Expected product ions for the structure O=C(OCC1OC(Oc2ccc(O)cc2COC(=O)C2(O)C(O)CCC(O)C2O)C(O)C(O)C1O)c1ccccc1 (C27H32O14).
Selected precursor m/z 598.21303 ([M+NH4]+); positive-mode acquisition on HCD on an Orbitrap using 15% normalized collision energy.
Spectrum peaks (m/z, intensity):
85.02825 56 C4H5O2+
103.03886 15 C4H7O3+
105.03370 3 C7H5O+
123.04397 21 C7H7O2+
165.05479 21 C9H9O3+
189.05482 12 C11H9O3+
207.06543 17 C11H11O4+
213.05484 3 C13H9O3+
225.07616 27 C11H13O5+
227.07028 5
231.06557 24 C13H11O4+
249.07596 21 C13H13O5+
267.08649 100 C13H15O6+
315.10773 3 C14H19O8+
335.09149 6 C20H15O5+
353.10242 16 C20H17O6+
371.11310 22 C20H19O7+
389.12384 22 C20H21O8+
459.14996 11 C20H27O12+
598.21222 3
